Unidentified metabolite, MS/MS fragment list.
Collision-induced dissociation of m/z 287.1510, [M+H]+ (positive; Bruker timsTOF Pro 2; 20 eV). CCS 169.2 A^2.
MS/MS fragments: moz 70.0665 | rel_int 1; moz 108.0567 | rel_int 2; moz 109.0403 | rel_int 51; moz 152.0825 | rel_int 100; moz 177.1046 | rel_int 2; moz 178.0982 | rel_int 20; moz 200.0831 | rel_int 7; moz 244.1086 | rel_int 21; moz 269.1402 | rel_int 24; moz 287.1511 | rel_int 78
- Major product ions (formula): 269.1402 C15H17N4O+, 244.1086 C13H14N3O2+, 178.0982 C9H12N3O+, 152.0825 C7H10N3O+, 109.0403 C5H5N2O+
- Characteristic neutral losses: H2O (water) to 269.1402
- Formula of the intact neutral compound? C15H18N4O2
- Please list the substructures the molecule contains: amide, phenol, aniline nitrogen, benzene ring, piperazine, imidazole
- Output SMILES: Cn1cnc(C(=O)N2CCN(c3ccccc3O)CC2)c1
